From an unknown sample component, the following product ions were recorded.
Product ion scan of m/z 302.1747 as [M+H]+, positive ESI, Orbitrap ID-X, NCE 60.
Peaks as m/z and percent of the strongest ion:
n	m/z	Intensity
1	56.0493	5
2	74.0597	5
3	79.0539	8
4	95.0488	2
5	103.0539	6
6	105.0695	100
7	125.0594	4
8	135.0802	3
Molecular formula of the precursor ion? C18H24NO3+
Key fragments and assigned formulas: 105.0695 C8H9+; 103.0539 C8H7+; 79.0539 C6H7+; 74.0597 C3H8NO+; 56.0493 C3H6N+
Loss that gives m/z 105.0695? C10H15NO3
Identify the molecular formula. C18H23NO3
Calculate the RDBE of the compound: 8
Substructures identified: alcohol; methoxy; secondary amine; benzene ring
Can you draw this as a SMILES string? c1cccc(C(C)NCC(O)COc2cccc(OC)c2)c1
